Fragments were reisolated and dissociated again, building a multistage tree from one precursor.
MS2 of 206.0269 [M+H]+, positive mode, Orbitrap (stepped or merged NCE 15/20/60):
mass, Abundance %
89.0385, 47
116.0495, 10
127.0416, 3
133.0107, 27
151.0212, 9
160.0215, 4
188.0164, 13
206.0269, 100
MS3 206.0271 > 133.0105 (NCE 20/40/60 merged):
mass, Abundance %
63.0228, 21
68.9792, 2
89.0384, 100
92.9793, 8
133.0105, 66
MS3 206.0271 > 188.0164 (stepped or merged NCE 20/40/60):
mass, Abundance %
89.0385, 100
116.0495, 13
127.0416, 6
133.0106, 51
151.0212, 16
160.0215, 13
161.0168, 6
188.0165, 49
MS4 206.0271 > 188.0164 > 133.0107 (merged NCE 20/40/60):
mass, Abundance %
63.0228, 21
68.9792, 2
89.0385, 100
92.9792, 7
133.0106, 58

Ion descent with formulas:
C10H8NO2S+ -(H2O)-> C10H6NOS+ -(C2HNO)-> C8H5S+
Question: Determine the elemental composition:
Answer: C10H7NO2S
Question: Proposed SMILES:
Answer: c1ccccc1-c1scnc1C(=O)O
